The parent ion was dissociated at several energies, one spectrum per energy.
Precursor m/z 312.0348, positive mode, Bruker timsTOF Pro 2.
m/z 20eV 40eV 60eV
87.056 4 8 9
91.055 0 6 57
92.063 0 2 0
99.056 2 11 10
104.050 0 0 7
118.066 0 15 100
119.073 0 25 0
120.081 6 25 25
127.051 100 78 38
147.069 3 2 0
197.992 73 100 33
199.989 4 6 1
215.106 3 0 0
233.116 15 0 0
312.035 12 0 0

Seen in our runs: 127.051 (C5H7N2O2+) tops the low-energy scan, 118.066 (C8H8N+) tops the high-energy scan.
- Which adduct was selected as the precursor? [M+H]+
- Assigned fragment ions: 233.116 C12H15N3O2+; 197.992 C8H9BrN+; 127.051 C5H7N2O2+; 120.081 C8H10N+; 119.073 C8H9N+; 118.066 C8H8N+; 99.056 C4H7N2O+; 91.055 C7H7+
- Which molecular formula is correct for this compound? C12H14BrN3O2
- Can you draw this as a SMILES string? Cc1ccc(Br)c(NCC(=O)N2CCNC2=O)c1
- Identify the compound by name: 1-{2-[(2-bromo-5-methylphenyl)amino]acetyl}imidazolidin-2-one
